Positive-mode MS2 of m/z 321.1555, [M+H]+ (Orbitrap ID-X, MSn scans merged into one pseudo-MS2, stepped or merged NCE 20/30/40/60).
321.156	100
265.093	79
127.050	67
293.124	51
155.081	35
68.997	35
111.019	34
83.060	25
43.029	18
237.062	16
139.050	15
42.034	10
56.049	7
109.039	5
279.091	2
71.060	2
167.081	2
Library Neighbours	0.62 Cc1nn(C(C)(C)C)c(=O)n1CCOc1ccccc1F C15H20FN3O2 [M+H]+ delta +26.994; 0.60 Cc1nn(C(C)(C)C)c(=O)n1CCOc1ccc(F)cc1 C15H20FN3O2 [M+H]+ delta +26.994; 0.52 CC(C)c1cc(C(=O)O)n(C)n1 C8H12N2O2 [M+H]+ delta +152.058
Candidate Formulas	C15H20N4O4 (-0.7 ppm), C15H28O3S2 (+0.7 ppm), C11H24F3N2O3P (+1.7 ppm), C10H20F4N4O3 (+3.3 ppm); 17 CHNOPSFCl formulas within 5 ppm
Formula	C15H20N4O4
Fragments	293.124 C13H17N4O4+, 265.093 C11H13N4O4+, 155.081 C7H11N2O2+, 139.050 C6H7N2O2+, 127.050 C5H7N2O2+, 109.039 C5H5N2O+, 83.060 C4H7N2+
Smiles	CCOC(=O)c1cnn(-c2nc(OCC)cc(OCC)n2)c1C
